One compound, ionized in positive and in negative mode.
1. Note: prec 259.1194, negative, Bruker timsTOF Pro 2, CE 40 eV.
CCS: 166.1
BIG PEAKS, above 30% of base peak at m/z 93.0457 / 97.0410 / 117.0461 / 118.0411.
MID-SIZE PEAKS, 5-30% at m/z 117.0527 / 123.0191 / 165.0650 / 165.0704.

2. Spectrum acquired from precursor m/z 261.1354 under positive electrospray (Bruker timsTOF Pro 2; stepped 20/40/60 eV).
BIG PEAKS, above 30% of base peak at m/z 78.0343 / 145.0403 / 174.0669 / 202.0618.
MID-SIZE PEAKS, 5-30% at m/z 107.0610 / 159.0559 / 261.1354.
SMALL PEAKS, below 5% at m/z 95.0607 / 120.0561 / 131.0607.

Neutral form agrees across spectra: 260.1267 from 259.1194 as [M-H]-; 260.1281 from 261.1354 as [M+H]+.
Formula	C13H16N4O2
Fragments	from the [M-H]- precursor, 117.0461 C7H5N2-; 97.0410 C4H5N2O-
Smiles	CC(C)NC(=O)CNc1cc(=O)n2ccccc2n1
